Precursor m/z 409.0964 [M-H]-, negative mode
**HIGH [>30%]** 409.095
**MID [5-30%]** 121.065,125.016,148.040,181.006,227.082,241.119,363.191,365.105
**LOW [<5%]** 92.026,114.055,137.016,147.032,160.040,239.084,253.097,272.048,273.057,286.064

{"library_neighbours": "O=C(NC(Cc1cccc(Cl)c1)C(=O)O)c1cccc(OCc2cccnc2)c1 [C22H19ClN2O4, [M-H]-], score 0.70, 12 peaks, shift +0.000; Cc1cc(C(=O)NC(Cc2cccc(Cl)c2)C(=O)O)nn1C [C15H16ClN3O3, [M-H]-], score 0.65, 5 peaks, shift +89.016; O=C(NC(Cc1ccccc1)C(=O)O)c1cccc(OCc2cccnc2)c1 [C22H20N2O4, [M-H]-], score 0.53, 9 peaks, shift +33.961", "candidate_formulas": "C22H19ClN2O4 (+0.8 ppm), C14H23ClF4N2O3S (-4.2 ppm), C12H20Cl2F4N6O (+6.1 ppm), C16H16F6N4S (+9.0 ppm); 227 CHNOPSFCl formulas within 10 ppm", "formula": "C22H19ClN2O4", "name": "3-(2-chlorophenyl)-2-({3-[(pyridin-3-yl)methoxy]phenyl}formamido)propanoic acid", "smiles": "C(Cc1ccccc1Cl)(NC(=O)c1cccc(OCc2cccnc2)c1)C(=O)O", "instrument": "Bruker timsTOF Pro 2", "collision_energy": "stepped 20/40/60 eV", "ccs": "204.2"}
